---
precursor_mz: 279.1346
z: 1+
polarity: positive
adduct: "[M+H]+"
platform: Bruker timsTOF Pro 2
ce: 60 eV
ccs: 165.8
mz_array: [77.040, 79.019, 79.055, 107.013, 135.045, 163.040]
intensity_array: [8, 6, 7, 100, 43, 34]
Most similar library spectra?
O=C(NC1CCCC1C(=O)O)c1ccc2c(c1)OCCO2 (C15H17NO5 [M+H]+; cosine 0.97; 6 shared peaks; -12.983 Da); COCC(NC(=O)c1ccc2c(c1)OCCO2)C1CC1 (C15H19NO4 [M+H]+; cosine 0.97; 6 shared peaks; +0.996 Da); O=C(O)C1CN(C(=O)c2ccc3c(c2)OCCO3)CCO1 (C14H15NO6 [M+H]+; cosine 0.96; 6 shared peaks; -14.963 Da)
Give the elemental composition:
C14H18N2O4
Rings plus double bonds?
7
Inferred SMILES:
NCC1CN(C(=O)c2ccc3c(c2)OCCO3)CCO1
